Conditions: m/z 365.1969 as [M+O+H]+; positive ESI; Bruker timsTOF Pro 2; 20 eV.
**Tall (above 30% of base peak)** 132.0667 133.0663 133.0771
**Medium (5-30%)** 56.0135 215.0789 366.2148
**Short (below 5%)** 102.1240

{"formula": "C21H24N4O", "smiles": "Cc1cccc(C(=O)N2CCN(Cc3nc4ccccc4[nH]3)CC2)c1C"}
